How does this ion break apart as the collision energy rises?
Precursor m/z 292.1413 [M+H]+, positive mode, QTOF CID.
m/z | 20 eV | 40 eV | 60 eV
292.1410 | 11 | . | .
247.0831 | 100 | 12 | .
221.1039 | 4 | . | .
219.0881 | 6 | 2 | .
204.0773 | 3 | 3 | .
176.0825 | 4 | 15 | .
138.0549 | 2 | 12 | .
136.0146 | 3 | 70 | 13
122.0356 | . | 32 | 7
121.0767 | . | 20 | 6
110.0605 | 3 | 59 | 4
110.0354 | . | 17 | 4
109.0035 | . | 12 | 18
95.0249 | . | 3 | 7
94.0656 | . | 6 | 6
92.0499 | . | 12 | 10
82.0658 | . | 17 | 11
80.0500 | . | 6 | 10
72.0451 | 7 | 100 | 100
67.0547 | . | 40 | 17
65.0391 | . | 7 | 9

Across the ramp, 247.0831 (C11H11N4O3+) is the base peak at the low end and 72.0451 (C3H6NO+) at the high end.
FRAGMENTS	247.0831 C11H11N4O3+; 176.0825 C9H10N3O+; 136.0146 C5H2N3O2+; 122.0356 C5H4N3O+; 121.0767 C7H9N2+; 110.0605 C6H8NO+; 110.0354 C4H4N3O+; 92.0499 C6H6N+
FORMULA	C13H17N5O3
SMILES	CN(C)C(=O)N1CCC(c2nc(-c3cocn3)no2)CC1
NAME	N,N-dimethyl-4-[3-(1,3-oxazol-4-yl)-1,2,4-oxadiazol-5-yl]piperidine-1-carboxamide
